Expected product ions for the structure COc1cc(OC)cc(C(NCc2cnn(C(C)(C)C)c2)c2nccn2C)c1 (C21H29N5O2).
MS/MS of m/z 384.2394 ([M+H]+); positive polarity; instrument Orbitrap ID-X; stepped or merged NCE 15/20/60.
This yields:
**tall** 81.0446 [C4H5N2+],216.0892,231.1129 [C13H15N2O2+]
**medium** 137.1071 [C8H13N2+],173.0709,187.0865 [C11H11N2O+],201.0657
**short** 384.2394 [C21H30N5O2+]
